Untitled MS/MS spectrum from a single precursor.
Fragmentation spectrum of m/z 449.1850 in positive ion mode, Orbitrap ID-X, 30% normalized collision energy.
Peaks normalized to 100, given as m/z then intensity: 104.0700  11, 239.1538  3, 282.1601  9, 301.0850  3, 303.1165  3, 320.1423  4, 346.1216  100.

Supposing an [M+H]+ ion, M works out to 449.1850 - 1.0073 = 448.1777 Da.
Formula: C21H28N4O5S, -0.7 ppm, RDBE 10 (one of 105 candidates at 5 ppm).
The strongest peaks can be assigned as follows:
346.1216 C17H20N3O3S+, loss of C4H9NO2
320.1423 C16H22N3O2S+, loss of C5H7NO3
303.1165 C16H19N2O2S+, loss of C5H10N2O3
282.1601 C17H20N3O+, loss of C4H9NO4S
104.0700 C4H10NO2+, loss of C17H19N3O3S
Here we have ETHYL N-({1-[4-METHYL-5-(4-METHYLPHENYL)-1,1-DIOXIDO-3-ISOTHIAZOLYL]-4-PIPERIDINYL}CARBAMOYL)GLYCINATE, C21H28N4O5S, whose SMILES is c1(C)ccc(C2=C(C)C(N3CCC(NC(=O)NCC(=O)OCC)CC3)=NS2(=O)=O)cc1.
